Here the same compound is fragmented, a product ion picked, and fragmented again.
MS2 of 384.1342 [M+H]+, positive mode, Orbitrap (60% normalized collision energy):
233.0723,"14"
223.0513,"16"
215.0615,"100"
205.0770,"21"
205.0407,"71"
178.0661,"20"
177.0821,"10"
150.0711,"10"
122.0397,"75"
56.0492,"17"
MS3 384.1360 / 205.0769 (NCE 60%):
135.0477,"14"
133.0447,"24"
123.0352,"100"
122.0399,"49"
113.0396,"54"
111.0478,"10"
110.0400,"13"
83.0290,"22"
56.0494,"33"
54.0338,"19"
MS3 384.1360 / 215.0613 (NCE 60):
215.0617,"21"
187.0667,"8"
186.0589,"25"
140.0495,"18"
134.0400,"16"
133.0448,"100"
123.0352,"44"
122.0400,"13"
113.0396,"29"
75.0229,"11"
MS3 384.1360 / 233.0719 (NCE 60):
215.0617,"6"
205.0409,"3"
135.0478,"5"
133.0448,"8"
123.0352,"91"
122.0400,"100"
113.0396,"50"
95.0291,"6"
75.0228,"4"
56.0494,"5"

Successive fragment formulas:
C20H19FN3O4+, minus C9H9NO3 gives C11H10FN2O+
C20H19FN3O4+, minus C8H11NO3 gives C12H8FN2O+
C20H19FN3O4+, minus C8H9NO2 gives C12H10FN2O2+
Formula: C20H18FN3O4
Smiles: CCOc1cn(-c2ccc(F)cc2)nc1C(=O)Nc1ccc2c(c1)OCCO2
